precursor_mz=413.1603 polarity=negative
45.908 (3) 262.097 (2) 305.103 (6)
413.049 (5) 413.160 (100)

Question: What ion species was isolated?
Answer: [M-H]-
Question: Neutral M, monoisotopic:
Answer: 414.1692
Question: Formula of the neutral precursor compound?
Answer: C24H22N4O3
Question: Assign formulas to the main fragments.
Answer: 305.103 C17H13N4O2-
Question: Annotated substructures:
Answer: amide; carbamate; benzene ring; pyridine
Question: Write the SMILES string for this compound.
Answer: CC(NC(=O)OCc1ccccc1)c1ccc(C(=O)Nc2ccnc3[nH]ccc23)cc1
Question: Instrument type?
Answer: Orbitrap ID-X
Question: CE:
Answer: 20% (normalized)
